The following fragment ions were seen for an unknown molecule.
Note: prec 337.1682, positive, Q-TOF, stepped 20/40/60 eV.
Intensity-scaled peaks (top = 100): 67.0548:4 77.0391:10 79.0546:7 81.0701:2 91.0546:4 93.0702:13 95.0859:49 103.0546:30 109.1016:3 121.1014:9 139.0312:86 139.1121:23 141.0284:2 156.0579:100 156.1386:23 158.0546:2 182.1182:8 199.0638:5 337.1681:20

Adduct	[M+H]+
Neutral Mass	336.1605
Precursor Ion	C18H26ClN2O2+
Fragments	156.0579 C8H11ClN+; 139.0312 C8H8Cl+; 95.0859 C7H11+
Diagnostic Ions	77.0391 = phenyl
Formula	C18H25ClN2O2
Rdbe	7
Groups	urea, benzene ring, aryl chloride
Smiles	c1ccc(Cl)cc1CCNC(=O)NC1CCCC12CCOCC2
